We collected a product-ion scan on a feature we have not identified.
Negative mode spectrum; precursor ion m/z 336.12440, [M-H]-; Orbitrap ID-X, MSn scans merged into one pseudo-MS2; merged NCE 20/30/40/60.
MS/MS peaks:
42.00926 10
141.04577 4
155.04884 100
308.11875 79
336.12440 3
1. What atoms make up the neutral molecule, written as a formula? C21H15N5
2. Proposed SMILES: c1[nH]c2ccccc2c1-c1nnnn1-c1ccc(-c2ccccc2)cc1
